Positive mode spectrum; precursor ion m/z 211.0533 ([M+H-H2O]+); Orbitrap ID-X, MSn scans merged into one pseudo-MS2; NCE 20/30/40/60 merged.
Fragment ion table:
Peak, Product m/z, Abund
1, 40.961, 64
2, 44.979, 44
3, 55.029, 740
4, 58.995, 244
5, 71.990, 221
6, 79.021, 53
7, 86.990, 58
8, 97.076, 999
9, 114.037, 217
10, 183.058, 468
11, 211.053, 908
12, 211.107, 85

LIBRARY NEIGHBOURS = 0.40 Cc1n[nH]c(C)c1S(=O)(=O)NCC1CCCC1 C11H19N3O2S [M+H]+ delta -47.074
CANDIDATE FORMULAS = C8H14ClFO4 (+0.5 ppm), C9H12N2O3S (-1.2 ppm), C12H8F4 (+1.6 ppm); 10 CHNOPSFCl formulas within 5 ppm
FORMULA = C9H12N2O3S
FRAGMENTS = 183.058 C8H11N2OS+; 97.076 C5H9N2+; 55.029 C2H3N2+
SMILES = C1(CC(=O)O)SC(N2CCCC2)=NC1=O
